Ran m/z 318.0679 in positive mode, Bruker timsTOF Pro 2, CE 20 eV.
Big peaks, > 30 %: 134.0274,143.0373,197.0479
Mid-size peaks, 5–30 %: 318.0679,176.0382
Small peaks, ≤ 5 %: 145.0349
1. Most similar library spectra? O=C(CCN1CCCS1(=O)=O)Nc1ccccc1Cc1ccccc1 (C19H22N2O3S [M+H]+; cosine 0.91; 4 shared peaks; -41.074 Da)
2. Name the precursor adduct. [M+H]+
3. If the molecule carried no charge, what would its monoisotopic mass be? 317.0601
4. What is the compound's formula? C12H16ClN3O3S
5. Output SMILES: CN(C(=O)CCN1CCCS1(=O)=O)c1ccc(Cl)cn1
